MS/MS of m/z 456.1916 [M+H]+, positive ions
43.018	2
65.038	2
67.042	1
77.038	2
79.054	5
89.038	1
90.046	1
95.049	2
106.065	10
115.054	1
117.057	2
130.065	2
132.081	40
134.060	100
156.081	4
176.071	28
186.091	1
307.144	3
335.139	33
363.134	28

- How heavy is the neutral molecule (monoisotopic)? 455.1845
- What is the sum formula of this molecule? C27H25N3O4
- MS2 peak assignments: 363.134 C21H19N2O4+, 335.139 C20H19N2O3+, 176.071 C10H10NO2+, 134.060 C8H8NO+, 132.081 C9H10N+
- Diagnostic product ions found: 77.038 = phenyl
- Structure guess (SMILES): CC(=O)N1CC(C(=O)N2c3ccccc3CCC2C(=O)Nc2ccccc2)Oc2ccccc21
- Instrument: Orbitrap ID-X, MSn scans merged into one pseudo-MS2
- Which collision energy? merged NCE 15/20/40/60
